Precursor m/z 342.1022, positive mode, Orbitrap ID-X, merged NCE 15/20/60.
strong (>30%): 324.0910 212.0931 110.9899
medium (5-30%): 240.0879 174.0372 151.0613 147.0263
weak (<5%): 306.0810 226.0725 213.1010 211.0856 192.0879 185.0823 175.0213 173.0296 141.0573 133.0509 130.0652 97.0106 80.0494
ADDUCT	[M+H]+
NEUTRAL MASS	341.0946
PRECURSOR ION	C16H16N5O2S+
FRAGMENTS	324.0910 C16H14N5OS+, 240.0879 C12H10N5O+, 212.0931 C11H10N5+, 174.0372 C10H8NS+, 173.0296 C10H7NS+, 147.0263 C9H7S+, 133.0509 C6H5N4+, 80.0494 C5H6N+
FORMULA	C16H15N5O2S
RDBE	12
GROUPS	alcohol, aniline nitrogen, furan, thiophene, imidazole, pyrimidine
SMILES	Cn1cnc2c(NCC(O)c3ccc(-c4cccs4)o3)ncnc21
